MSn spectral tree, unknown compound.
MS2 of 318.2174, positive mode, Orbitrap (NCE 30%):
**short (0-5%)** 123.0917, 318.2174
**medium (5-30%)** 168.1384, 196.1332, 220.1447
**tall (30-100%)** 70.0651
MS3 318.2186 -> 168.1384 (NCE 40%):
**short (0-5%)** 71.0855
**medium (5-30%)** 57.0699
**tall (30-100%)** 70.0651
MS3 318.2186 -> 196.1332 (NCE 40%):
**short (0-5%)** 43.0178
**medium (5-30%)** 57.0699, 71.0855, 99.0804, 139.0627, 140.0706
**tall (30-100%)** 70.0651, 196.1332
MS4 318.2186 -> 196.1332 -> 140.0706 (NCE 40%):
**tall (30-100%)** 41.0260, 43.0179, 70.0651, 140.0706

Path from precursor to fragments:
C18H28N3O2+ -(C8H10N2O)-> C10H18NO+
C18H28N3O2+ -(C7H10N2)-> C11H18NO2+ -(C4H8)-> C7H10NO2+
Adduct: [M+H]+. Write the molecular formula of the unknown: C18H27N3O2. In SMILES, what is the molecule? CCc1cccnc1NC(=O)C1CCCN1C(=O)CC(C)(C)C.
